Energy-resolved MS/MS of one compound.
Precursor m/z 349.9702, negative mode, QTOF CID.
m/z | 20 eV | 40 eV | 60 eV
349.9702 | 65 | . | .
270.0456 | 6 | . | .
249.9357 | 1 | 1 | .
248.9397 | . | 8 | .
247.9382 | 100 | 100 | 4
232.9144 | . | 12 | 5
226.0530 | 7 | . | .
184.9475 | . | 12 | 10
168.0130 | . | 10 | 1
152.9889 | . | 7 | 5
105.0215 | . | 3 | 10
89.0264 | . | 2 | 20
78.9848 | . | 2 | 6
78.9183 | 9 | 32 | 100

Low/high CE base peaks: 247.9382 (C7H7BrNO2S-) / 78.9183 (Br-).
adduct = [M-H]-
fragments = 247.9382 C7H7BrNO2S-, 89.0264 C3H5O3-, 78.9183 Br-
formula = C11H14BrNO5S
smiles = c1(Br)cccc(S(C)(=O)=O)c1NCC(C)(O)C(=O)O
